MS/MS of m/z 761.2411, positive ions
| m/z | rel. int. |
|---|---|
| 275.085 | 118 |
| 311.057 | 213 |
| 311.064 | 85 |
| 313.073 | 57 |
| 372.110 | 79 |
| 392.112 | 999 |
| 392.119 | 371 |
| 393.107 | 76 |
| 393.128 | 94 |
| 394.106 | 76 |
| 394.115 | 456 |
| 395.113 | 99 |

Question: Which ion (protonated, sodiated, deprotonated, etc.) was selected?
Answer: [2M+Na]+
Question: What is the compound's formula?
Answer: C20H20ClN3O2
Question: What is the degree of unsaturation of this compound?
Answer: 12
Question: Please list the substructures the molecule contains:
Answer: amide, benzene ring, indole, aryl chloride
Question: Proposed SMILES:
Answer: Clc1ccc(C(=O)NC(C)C)cc1NC(=O)Cc1c[nH]c2ccccc12
Question: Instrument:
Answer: Bruker timsTOF Pro 2
Question: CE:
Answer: 60 eV
Question: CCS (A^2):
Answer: 275.8
